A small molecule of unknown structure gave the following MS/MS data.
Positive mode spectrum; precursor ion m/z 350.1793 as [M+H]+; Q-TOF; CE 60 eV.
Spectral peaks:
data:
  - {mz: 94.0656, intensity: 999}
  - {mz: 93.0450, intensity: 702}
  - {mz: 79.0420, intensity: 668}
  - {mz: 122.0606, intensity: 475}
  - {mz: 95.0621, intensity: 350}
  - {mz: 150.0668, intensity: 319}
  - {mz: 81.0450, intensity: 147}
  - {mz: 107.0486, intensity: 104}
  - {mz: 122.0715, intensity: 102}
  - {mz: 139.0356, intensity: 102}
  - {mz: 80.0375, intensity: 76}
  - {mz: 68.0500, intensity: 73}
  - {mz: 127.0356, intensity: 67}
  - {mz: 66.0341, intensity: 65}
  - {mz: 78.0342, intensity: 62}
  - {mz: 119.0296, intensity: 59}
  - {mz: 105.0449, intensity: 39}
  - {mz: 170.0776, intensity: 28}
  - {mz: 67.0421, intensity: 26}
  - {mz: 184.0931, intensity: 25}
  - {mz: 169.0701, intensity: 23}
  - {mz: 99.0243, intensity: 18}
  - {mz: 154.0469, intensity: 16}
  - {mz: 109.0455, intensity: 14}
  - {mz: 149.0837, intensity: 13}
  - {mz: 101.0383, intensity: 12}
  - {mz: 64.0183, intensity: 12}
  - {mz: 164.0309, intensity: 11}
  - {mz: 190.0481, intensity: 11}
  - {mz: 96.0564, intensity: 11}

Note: [M+H]+ assumed; M = 350.1793 - 1.0073 = 349.1720 Da.
Taking C17H21F2N5O from the 39 candidates at 10 ppm (+1.7 ppm error, RDBE 9).
Fragment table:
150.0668 C7H8N3O+, loss of C10H14F2N2
139.0356 C8H5F2+, loss of C9H17N5O
127.0356 C7H5F2+, loss of C10H17N5O
122.0715 C6H8N3+, loss of C11H14F2N2O
93.0450 C5H5N2+, loss of C12H17F2N3O
81.0450 C4H5N2+, loss of C13H17F2N3O
68.0500 C4H6N+, loss of C13H16F2N4O
Fragments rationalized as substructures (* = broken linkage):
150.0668 *C(=O)c1ccc(N(C)C)nn1
139.0356 *CC(*)c1c(F)cccc1F
127.0356 *C(*)c1c(F)cccc1F
122.0715 *c1ccc(N(C)C)nn1
In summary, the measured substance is CN(C)c1ccc(C(=O)NCC(c2c(F)cccc2F)N(C)C)nn1, of composition C17H21F2N5O.
Spatial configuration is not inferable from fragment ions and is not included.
